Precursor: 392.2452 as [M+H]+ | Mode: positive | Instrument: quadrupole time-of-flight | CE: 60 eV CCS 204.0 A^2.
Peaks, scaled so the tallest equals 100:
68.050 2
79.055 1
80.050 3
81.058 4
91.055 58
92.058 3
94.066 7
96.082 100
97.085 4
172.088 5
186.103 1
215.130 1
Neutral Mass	391.2372
Precursor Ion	C23H30N5O+
Fragments	172.088 C10H10N3+, 96.082 C6H10N+, 94.066 C6H8N+, 91.055 C7H7+, 81.058 C5H7N+
Diagnostic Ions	91.055 = benzyl/tropylium
Formula	C23H29N5O
Rdbe	12
Groups	amide, tertiary amine, benzene ring, pyridine, piperidine
Smiles	CCCC(NC(=O)CN1CCC(c2nnc3ccccn23)CC1)c1ccccc1
